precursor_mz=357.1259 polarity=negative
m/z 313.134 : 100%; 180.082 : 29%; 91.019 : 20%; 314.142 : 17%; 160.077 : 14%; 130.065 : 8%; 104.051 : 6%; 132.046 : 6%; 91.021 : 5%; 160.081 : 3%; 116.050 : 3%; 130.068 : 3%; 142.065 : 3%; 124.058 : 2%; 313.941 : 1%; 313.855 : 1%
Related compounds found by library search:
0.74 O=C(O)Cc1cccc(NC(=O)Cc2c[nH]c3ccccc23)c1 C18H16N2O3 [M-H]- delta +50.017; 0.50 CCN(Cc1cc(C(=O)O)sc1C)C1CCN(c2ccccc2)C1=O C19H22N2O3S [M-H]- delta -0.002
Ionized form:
[M-H]-
Formula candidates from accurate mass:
C19H19FN2O4 (+0.8 ppm), C17H24FO5P (-3.8 ppm), C18H24ClFO4 (-4.3 ppm), C15H28Cl2O5 (+5.0 ppm), C14H17F3N6O2 (-9.3 ppm); 91 CHNOPSFCl formulas within 10 ppm
Candidate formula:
C19H19FN2O4
Unsaturation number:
11
Functional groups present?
carboxylic acid; amide; aniline nitrogen; benzene ring; morpholine; aryl fluoride
Tentative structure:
O=C(NC(C(=O)O)c1ccccc1)c1ccc(N2CCOCC2)c(F)c1
MS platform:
Bruker timsTOF Pro 2
Energy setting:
20/40/60 eV combined
Collision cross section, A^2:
197.0
